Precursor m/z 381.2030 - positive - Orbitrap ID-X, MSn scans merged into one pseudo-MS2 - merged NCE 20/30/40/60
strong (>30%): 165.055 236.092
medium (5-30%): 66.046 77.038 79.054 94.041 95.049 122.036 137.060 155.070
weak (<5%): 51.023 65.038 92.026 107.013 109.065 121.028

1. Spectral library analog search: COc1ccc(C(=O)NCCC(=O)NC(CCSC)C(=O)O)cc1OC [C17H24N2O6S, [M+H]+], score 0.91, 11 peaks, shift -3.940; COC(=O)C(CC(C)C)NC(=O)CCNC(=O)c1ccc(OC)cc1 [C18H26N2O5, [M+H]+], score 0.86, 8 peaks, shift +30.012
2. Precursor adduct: [M+H]+
3. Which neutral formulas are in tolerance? C22H27F3O2 (-1.6 ppm), C14H29ClF4N4O (-2.3 ppm), C19H28N2O6 (+2.6 ppm); 36 CHNOPSFCl formulas within 5 ppm
4. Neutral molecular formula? C19H28N2O6
5. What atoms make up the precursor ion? C19H29N2O6+
6. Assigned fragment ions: 236.092 C12H14NO4+; 165.055 C9H9O3+; 155.070 C8H11O3+; 77.038 C6H5+; 66.046 C5H6+
7. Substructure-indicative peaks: 77.038 = phenyl
8. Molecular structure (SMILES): COC(=O)C(CC(C)C)NC(=O)CCNC(=O)c1ccc(OC)c(OC)c1
9. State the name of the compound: methyl N-)(3,4-dimethoxyphenyl)carbonyl(-beta-alanylleucinate
